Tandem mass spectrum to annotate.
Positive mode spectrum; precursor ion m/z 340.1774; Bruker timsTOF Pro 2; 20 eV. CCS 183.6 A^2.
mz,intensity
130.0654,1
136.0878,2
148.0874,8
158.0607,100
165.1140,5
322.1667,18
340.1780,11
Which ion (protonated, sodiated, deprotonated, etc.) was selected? [M+H]+. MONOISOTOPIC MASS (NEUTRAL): 339.1695. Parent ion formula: C18H22N5O2+. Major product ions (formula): 322.1667 C18H20N5O+; 158.0607 C10H8NO+; 148.0874 C8H10N3+. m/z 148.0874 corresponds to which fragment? C8H10N3+. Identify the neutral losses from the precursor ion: H2O (water) to 322.1667. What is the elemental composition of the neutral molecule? C18H21N5O2. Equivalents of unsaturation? 11. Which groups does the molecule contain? amide; alcohol; benzene ring; indole. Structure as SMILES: Cn1ccc2c(C(=O)NCC3CC(c4nnc[nH]4)CC3O)cccc21.
